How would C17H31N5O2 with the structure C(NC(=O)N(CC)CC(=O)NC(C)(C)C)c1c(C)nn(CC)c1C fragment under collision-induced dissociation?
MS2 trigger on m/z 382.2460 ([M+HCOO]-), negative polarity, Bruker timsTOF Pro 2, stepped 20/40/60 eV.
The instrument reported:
abundant [30-100%]: 157.1354
less abundant [5-30%]: 336.2396, 336.2500
